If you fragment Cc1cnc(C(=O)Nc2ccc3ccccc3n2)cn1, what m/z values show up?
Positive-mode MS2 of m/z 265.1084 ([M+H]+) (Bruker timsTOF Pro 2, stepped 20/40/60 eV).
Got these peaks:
strong (>30%): 265.110 [C15H13N4O+] 128.050 [C9H6N+] 93.045 [C5H5N2+]
medium (5-30%): 121.040 [C6H5N2O+] 171.056 [C10H7N2O+] 247.099 [C15H11N4+]
weak (<5%): 101.039 146.061 95.061 [C5H7N2+] 66.035
